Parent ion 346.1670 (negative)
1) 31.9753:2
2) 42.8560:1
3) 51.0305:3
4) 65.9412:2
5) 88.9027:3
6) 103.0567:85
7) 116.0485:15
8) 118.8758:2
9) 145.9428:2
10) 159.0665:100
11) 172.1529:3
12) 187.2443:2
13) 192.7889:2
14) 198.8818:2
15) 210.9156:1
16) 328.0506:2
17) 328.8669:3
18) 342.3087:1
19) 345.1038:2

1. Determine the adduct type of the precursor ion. [M-H]-
2. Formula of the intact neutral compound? C20H21N5O
3. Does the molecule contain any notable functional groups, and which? amide, benzene ring
4. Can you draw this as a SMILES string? Cc1ccc(-c2nnn(CC(=O)NC3CC3c3ccccc3C)n2)cc1
5. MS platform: Bruker timsTOF Pro 2
6. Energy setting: 40 eV
7. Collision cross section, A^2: 208.7
